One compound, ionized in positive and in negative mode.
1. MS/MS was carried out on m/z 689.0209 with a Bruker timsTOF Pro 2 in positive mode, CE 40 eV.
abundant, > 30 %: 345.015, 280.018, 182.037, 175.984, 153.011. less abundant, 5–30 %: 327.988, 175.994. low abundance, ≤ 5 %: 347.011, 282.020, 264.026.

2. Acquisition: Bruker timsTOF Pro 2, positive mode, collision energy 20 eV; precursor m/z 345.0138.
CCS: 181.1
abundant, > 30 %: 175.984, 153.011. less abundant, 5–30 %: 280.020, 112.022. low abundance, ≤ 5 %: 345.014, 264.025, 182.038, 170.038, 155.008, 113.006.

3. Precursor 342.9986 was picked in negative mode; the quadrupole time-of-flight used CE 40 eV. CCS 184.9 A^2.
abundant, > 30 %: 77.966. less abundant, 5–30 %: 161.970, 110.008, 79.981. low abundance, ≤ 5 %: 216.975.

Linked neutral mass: 344.0068 from 689.0209 as [2M+H]+; 344.0065 from 345.0138 as [M+H]+; 344.0059 from 342.9986 as [M-H]-
FORMULA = C13H13ClN2O3S2
FRAGMENTS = from the [M+H]+ precursor, 264.025 C13H11ClNOS+; 175.984 C5H6NO2S2+; 153.011 C8H6ClO+; 112.022 C5H6NS+
SMILES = Cc1ccc(C(=O)NCc2ccc(S(N)(=O)=O)s2)c(Cl)c1
